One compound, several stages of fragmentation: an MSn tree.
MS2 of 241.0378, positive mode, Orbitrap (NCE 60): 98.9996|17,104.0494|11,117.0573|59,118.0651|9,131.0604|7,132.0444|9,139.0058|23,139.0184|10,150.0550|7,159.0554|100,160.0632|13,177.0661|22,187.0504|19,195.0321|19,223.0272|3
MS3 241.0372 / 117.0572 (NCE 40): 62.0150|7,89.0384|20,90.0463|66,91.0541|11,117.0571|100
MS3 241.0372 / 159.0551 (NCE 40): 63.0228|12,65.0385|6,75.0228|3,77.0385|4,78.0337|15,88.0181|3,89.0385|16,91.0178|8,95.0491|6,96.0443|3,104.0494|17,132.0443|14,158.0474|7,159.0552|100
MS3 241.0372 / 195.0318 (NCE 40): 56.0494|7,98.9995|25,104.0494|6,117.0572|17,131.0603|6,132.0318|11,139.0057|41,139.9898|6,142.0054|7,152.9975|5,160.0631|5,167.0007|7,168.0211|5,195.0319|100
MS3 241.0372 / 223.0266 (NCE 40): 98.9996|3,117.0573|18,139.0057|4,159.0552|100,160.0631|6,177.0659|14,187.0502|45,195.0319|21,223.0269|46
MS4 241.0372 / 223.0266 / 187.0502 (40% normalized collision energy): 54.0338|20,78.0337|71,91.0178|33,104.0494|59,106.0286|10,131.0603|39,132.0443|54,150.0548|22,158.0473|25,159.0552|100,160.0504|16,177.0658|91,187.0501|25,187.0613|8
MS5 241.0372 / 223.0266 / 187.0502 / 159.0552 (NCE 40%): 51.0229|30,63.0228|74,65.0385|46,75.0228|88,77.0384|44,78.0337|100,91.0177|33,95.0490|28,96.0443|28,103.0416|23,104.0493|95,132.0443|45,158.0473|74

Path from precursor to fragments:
C10H10ClN2O3+, minus C2H3ClNO3 gives C8H7N+
C10H10ClN2O3+, minus CH3ClO2 gives C9H7N2O+
C10H10ClN2O3+, minus CH2O2 gives C9H8ClN2O+
C10H10ClN2O3+, minus H2O gives C10H8ClN2O2+, minus ClH gives C10H7N2O2+, minus CO gives C9H7N2O+
{"adduct": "[M+H]+", "formula": "C10H9ClN2O3", "smiles": "O=C(O)c1ccc(Cl)c(N2CCNC2=O)c1"}
